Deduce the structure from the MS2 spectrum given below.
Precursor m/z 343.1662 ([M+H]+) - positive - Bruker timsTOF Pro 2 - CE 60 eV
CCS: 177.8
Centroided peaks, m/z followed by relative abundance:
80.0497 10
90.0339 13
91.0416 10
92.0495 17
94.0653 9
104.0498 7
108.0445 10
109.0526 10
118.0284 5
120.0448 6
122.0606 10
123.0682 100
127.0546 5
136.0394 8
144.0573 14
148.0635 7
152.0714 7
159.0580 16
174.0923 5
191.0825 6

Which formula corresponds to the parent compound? C19H22N2O4
Give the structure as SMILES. C1C(O)CN(C(=O)c2cc(C)nc(OC)c2)C1c1cccc(OC)c1
